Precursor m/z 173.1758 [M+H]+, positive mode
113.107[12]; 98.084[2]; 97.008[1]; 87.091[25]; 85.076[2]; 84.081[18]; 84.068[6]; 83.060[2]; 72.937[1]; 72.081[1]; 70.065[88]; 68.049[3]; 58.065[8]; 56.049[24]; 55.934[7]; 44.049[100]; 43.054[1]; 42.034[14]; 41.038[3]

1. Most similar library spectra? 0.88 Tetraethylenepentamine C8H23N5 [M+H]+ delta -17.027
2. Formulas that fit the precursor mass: C8H20N4 (-1.6 ppm)
3. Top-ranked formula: C8H20N4
4. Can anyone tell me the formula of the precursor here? C8H21N4+
5. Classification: Amines
6. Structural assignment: C1CNCCNCCNCCN1
7. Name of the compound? Cyclen
8. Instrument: Orbitrap ID-X
9. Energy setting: NCE 60%
